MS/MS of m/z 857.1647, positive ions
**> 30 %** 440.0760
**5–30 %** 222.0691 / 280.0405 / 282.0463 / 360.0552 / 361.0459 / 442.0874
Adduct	[2M+Na]+
Formula	C19H14F3N5OS
Smiles	FC(F)(F)c1cccnc1CSc1nnc(-c2ccccn2)n1Cc1ccco1
Instrument	Bruker timsTOF Pro 2
Collision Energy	60 eV
Ccs	275.2
